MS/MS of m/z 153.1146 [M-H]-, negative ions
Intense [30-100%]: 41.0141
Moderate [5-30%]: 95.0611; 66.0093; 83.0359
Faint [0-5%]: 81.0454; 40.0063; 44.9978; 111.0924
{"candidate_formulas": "C7H14N4 (+0.2 ppm)", "formula": "C7H14N4", "class": "Organonitrogen compounds / Guanidines", "smiles": "CCC(C)(C)N=C(N)NC#N", "name": "Guancydine", "instrument": "Orbitrap ID-X", "collision_energy": "NCE 60%"}
